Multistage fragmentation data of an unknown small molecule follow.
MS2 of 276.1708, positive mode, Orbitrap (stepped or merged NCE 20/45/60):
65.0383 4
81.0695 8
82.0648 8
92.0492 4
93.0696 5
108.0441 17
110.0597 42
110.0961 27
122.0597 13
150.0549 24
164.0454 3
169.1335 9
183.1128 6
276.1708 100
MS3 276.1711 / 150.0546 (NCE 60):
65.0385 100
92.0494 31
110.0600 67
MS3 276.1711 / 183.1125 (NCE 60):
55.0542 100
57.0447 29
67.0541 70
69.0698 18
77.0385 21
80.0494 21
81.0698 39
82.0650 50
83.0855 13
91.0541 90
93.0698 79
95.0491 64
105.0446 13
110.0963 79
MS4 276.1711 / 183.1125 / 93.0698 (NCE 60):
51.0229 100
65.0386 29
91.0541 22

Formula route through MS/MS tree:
C15H22N3O2+, minus C7H14N2 gives C8H8NO2+
C15H22N3O2+, minus C6H7N gives C9H15N2O2+, minus C2H6N2O2 gives C7H9+
Give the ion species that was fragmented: [M+H]+
Which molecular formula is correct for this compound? C15H21N3O2
SMILES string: O=C(COCc1ccccn1)NC12CCCC1NCC2
Identified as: N-{octahydrocyclopenta[b]pyrrol-3a-yl}-2-[(pyridin-2-yl)methoxy]acetamide
